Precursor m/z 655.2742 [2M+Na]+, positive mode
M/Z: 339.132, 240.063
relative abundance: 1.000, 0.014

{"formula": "C17H20N2O4", "fragments": "339.132 C17H20N2NaO4+", "name": "7-methoxy-3-methyl-N-[2-oxo-2-(pyrrolidin-1-yl)ethyl]-1-benzofuran-2-carboxamide", "smiles": "N1(C(=O)CNC(=O)c2oc3c(OC)cccc3c2C)CCCC1", "instrument": "Bruker timsTOF Pro 2", "collision_energy": "stepped 20/40/60 eV", "ccs": "249.4"}
